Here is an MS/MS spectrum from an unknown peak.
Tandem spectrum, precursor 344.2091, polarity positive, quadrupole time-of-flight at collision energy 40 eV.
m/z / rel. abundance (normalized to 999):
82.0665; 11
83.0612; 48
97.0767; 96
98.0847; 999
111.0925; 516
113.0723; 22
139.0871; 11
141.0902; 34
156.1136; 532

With [M+H]+ as the ion type, we get M = 344.2091 - 1.0073 = 343.2018.
Within 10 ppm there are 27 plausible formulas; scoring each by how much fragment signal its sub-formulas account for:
C15H26FN5O3 -0.4 ppm, 100%
C16H30N3O3P -1.9 ppm, 100%
C17H30ClN3O2 -2.4 ppm, 100%
C18H25N5O2 +2.9 ppm, 100%
Fragment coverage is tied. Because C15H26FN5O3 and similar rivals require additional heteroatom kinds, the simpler C18H25N5O2 is chosen (+2.9 ppm; RDBE 9).
Product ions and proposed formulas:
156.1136 C7H14N3O+, loss of C11H12N2O
111.0925 C6H11N2+, loss of C12H15N3O2
98.0847 C5H10N2+, loss of C13H16N3O2
97.0767 C5H9N2+, loss of C13H17N3O2
83.0612 C4H7N2+, loss of C14H19N3O2
Parts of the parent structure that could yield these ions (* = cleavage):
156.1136 *CN1CCN(CC(N)=O)CC1
111.0925 *CN1CCN(C*)CC1
83.0612 *N1CCN(*)CC1
The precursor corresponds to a C18H25N5O2 species with structure CC(C)c1ccc(-c2noc(CN3CCN(CC(N)=O)CC3)n2)cc1.
